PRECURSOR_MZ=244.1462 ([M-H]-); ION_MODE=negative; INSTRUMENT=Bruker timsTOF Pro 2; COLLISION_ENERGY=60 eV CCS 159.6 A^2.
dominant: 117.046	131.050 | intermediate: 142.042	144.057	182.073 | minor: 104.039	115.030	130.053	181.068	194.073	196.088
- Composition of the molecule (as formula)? C14H19N3O
- Give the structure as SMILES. COCCC1(CNc2nc3ccccc3[nH]2)CC1
- Proper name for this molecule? N-{[1-(2-methoxyethyl)cyclopropyl]methyl}-1H-1,3-benzodiazol-2-amine
